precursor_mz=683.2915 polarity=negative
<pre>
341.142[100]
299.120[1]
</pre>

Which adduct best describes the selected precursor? [2M-H]-
Anyone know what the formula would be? C18H19FN4O2
What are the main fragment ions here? 341.142 C18H18FN4O2-
In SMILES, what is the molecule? C1(c2cc(O)nc(N)n2)CCN(C(=O)C2(c3ccccc3F)CC2)C1
Exam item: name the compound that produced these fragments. 2-amino-6-{1-[1-(2-fluorophenyl)cyclopropanecarbonyl]pyrrolidin-3-yl}pyrimidin-4-ol
MS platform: Bruker timsTOF Pro 2
CE: 40 eV
Collision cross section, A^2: 268.4
